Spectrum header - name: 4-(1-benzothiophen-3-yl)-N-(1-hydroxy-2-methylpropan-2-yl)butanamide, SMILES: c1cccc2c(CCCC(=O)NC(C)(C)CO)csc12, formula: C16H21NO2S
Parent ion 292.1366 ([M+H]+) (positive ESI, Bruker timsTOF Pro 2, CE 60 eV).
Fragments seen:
# abundant [above 30% of base peak]
147.027
# less abundant [5-30%]
115.055 / 117.071 / 128.063 / 134.019 / 141.071 / 142.077 / 152.063 / 160.035 / 161.042 / 184.035
# low abundance [below 5%]
91.055 / 103.054 / 175.058
CCS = 160.4
